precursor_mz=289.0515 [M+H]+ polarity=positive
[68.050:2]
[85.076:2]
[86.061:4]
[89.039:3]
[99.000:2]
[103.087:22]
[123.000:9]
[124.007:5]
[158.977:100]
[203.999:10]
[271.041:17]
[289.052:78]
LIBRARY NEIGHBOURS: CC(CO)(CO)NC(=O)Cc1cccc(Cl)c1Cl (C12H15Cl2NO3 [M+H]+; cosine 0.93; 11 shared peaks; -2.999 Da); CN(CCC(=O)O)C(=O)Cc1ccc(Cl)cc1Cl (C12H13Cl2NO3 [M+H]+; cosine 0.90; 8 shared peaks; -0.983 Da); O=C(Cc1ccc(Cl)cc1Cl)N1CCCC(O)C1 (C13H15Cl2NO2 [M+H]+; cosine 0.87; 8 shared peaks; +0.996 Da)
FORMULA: C12H14Cl2N2O2
PRECURSOR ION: C12H15Cl2N2O2+
FRAGMENTS: 271.041 C12H13Cl2N2O+; 203.999 C8H8Cl2NO+; 158.977 C7H5Cl2+; 124.007 C7H5Cl+; 123.000 C7H4Cl+; 103.087 C4H11N2O+; 89.039 C7H5+; 86.061 C4H8NO+
NEUTRAL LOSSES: H2O (water) to 271.041
SMILES: O=C(Cc1c(Cl)cccc1Cl)NC1CNCC1O
NAME: rac-2-(2,6-dichlorophenyl)-N-[(3R,4S)-4-hydroxypyrrolidin-3-yl]acetamide
INSTRUMENT: Bruker timsTOF Pro 2
COLLISION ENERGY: stepped 20/40/60 eV
